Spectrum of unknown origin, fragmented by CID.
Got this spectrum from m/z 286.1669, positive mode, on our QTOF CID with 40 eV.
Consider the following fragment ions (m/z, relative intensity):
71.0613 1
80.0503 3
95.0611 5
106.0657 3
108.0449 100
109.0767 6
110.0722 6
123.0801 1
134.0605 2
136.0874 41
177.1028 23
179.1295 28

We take [M+H]+, so the intact neutral weighs 286.1669 - 1.0073 = 285.1596 Da.
10 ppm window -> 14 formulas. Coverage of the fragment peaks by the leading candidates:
C12H20FN5O2 -1.7 ppm, 100%
C15H19N5O +2.3 ppm, 100%
C13H24N3O2P -3.5 ppm, 100%
C14H24ClN3O -4.1 ppm, 89%
C12H23N5OS -9.5 ppm, 100%
Parsimony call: C15H19N5O (+2.3 ppm, RDBE 9) beats C12H20FN5O2, which covers the fragments equally but needs more heteroatom kinds.
Fragments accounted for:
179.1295 C9H15N4+, loss of C6H5NO
177.1028 C10H13N2O+, loss of C5H7N3
136.0874 C7H10N3+, loss of C8H10N2O
110.0722 C5H8N3+, loss of C10H12N2O
109.0767 C6H9N2+, loss of C9H11N3O
108.0449 C6H6NO+, loss of C9H14N4
95.0611 C5H7N2+, loss of C10H13N3O
Fragment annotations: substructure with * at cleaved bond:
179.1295 *N1CCN(c2ccnc(C)n2)CC1
177.1028 *CCN(CC*)C(=O)c1cc[nH]c1C
110.0722 *N(*)c1ccnc(C)n1
108.0449 *C(=O)c1cc[nH]c1C
Best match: 2-methyl-4-[4-(2-methyl-1H-pyrrole-3-carbonyl)piperazin-1-yl]pyrimidine (C15H19N5O), SMILES Cc1nccc(N2CCN(C(=O)c3cc[nH]c3C)CC2)n1
